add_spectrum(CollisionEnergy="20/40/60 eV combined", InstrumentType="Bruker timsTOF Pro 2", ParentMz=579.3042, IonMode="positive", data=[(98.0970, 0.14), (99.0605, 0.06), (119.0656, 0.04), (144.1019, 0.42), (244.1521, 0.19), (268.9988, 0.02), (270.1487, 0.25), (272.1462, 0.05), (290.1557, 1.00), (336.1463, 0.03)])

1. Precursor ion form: [2M+H]+
2. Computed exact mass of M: 289.1489
3. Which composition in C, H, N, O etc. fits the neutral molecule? C14H21F2NO3
4. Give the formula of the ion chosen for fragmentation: C28H43F4N2O6+
5. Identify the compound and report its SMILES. C(=O)(O)C1C(C)CCCN1C(=O)C1CCC(F)(F)CC1
